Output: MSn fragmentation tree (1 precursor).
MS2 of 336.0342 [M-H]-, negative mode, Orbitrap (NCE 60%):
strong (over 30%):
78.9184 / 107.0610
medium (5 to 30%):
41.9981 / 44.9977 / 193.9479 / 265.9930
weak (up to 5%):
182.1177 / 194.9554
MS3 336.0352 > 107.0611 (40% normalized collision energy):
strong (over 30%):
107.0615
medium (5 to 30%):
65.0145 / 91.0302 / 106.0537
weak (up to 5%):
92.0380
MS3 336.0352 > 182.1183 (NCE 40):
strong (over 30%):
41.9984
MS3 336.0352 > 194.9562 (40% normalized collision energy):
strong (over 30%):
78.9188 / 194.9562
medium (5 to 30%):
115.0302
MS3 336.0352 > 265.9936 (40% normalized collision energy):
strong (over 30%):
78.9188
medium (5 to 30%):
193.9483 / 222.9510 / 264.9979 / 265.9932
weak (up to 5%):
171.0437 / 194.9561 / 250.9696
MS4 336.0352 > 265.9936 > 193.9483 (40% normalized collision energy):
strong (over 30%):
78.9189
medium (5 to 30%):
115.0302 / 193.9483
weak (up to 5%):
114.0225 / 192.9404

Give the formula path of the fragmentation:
C14H15BrN3O2- -(C7H11NO2)-> C7H4BrN2-
C14H15BrN3O2- -(C4H6O)-> C10H9BrN3O- -(C3H6NO)-> C7H3BrN2-
Elemental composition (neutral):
C14H16BrN3O2
SMILES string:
c12nc[nH]c1cc(Br)cc2C(=O)N(C)CC1(O)CCC1
Proposed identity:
6-bromo-N-[(1-hydroxycyclobutyl)methyl]-N-methyl-1H-1,3-benzodiazole-4-carboxamide
